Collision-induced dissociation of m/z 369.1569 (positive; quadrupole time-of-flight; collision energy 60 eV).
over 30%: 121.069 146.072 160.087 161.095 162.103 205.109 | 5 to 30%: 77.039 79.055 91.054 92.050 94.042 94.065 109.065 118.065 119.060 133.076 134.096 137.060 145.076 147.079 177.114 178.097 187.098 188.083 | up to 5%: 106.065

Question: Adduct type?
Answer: [M+H]+
Question: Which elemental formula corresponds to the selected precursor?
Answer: C19H21N4O4+
Question: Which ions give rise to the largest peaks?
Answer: 205.109 C10H13N4O+; 162.103 C9H12N3+; 160.087 C9H10N3+; 146.072 C8H8N3+; 109.065 C7H9O+
Question: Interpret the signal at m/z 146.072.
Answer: C8H8N3+
Question: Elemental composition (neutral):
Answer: C19H20N4O4
Question: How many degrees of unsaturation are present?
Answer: 12
Question: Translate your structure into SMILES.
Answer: COc1ccc(C(NC(=O)c2cc(C)nc3c2c(C)nn3C)C(=O)O)cc1
Question: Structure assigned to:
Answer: 2-(4-methoxyphenyl)-2-({1,3,6-trimethyl-1H-pyrazolo[3,4-b]pyridin-4-yl}formamido)acetic acid
